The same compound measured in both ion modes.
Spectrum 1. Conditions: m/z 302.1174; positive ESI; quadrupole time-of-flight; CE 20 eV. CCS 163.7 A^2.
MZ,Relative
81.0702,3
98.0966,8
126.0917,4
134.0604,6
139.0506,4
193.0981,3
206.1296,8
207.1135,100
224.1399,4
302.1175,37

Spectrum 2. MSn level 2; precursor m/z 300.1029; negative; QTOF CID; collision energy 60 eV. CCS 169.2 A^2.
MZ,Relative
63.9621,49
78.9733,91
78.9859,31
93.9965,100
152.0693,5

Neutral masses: 301.1101 from 302.1174 as [M+H]+; 301.1102 from 300.1029 as [M-H]-.
Top-ranked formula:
C12H19N3O4S
What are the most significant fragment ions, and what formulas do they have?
from the [M+H]+ precursor, 224.1399 C11H18N3O2+, 207.1135 C11H15N2O2+, 206.1296 C11H16N3O+, 126.0917 C7H12NO+, 98.0966 C6H12N+
SMILES:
Cc1cc(C(=O)N2CCCCC2CNS(C)(=O)=O)on1
